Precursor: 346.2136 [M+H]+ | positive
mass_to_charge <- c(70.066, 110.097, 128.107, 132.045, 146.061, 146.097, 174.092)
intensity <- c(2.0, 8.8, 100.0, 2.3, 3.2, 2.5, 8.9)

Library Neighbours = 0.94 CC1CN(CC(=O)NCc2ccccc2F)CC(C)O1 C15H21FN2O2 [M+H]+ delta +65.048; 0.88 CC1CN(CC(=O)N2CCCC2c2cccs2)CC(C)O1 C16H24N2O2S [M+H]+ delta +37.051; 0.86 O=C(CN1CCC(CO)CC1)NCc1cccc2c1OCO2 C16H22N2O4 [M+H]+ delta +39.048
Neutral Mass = 345.2052
Candidate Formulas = C16H28FN3O4 (-0.2 ppm), C19H27N3O3 (+3.1 ppm), C19H30ClF2N (+8.2 ppm); 26 CHNOPSFCl formulas within 10 ppm
Formula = C19H27N3O3
Fragments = 174.092 C11H12NO+; 146.061 C9H8NO+; 128.107 C7H14NO+; 110.097 C7H12N+
Smiles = c1ccc(NC(=O)C2CC2)cc1CNC(=O)CN1CC(C)OC(C)C1
Instrument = Bruker timsTOF Pro 2
Collision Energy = 40 eV
Ccs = 181.5
